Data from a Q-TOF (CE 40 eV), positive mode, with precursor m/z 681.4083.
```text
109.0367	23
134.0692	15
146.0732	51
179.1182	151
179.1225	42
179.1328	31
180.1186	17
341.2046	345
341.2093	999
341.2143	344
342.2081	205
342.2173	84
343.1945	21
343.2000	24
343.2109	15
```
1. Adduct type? [2M+H]+
2. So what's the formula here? C18H24N6O
3. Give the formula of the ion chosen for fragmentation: C36H49N12O2+
4. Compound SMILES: CCC(CC)n1ncc(C(=O)NCc2nnc3ccc(C)cn23)c1C
